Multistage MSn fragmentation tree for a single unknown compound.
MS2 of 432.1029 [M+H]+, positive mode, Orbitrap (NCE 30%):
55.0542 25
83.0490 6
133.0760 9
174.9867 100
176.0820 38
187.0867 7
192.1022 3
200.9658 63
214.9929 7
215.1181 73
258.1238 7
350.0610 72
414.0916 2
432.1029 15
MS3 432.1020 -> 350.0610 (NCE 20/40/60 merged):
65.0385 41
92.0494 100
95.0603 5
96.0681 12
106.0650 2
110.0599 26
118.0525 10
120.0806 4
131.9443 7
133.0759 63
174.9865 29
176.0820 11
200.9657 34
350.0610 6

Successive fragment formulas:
C19H23BrN5O2+ -(C5H6O)-> C14H17BrN5O+
Which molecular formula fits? C19H22BrN5O2
Suggested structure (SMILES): CC(=NNC(=O)c1c(Br)c(C)nn1C)c1cccc(NC(=O)C2CCC2)c1
